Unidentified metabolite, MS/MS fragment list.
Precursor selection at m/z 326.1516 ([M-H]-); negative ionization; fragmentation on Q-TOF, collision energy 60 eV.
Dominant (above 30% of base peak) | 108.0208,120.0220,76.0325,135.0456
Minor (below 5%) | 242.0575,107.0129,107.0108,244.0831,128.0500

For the [M-H]- case the neutral comes to 326.1516 + 1.0073 = 327.1589 Da.
Mass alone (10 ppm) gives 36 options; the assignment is C18H21N3O3, error +1.8 ppm, RDBE 10.
With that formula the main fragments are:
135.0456 C8H7O2-, loss of C10H13N3O
120.0220 C5H2N3O-, loss of C13H18O2
108.0208 C4H2N3O-, loss of C14H18O2
76.0325 C6H4-, loss of C12H16N3O3
Substructure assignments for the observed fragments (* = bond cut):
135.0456 *c1ccc(C(=O)OC)cc1
108.0208 *C(=O)Nc1ccnn1*
76.0325 *c1ccc(*)cc1
Compound: COC(=O)c1ccc(C(=O)Nc2ccnn2C2CCCCC2)cc1; Formula: C18H21N3O3
